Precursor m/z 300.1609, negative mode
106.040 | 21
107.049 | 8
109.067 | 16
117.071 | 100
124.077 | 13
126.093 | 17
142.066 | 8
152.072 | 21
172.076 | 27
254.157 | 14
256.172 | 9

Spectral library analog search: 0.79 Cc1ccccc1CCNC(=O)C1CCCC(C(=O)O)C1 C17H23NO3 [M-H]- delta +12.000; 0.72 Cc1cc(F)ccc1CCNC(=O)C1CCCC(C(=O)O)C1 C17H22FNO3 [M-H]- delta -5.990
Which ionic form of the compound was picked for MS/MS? [M-H]-
Exact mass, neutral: 301.1678
Candidate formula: C18H23NO3
Which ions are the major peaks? 256.172 C17H22NO-, 254.157 C17H20NO-, 172.076 C11H10NO-, 152.072 C8H10NO2-, 126.093 C7H12NO-, 124.077 C7H10NO-, 117.071 C9H9-, 109.067 C7H9O-
Determine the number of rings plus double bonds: 8
What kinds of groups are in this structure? carboxylic acid, amide, benzene ring
Proposed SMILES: O=C(O)C1CCCC(C(=O)NCc2ccc(C3CC3)cc2)C1
MS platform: Bruker timsTOF Pro 2
Which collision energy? 60 eV
CCS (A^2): 179.9
